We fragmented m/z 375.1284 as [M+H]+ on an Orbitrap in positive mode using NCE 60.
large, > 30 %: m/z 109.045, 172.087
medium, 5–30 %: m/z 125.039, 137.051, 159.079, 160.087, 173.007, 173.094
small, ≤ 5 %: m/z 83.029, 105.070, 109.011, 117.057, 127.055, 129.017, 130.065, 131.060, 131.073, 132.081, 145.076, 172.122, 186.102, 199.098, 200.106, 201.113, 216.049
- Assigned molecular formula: C18H19FN4O2S
- Molecular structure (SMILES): Cc1cc(F)ccc1S(=O)(=O)NCCn1nc(-c2cccnc2)cc1C
